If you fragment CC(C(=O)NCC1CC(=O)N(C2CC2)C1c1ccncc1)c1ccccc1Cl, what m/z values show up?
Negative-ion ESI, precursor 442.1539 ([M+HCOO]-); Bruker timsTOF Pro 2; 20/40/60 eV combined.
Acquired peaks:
139.0317 37%
360.1697 15%
396.1487 100%
CCS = 200.7
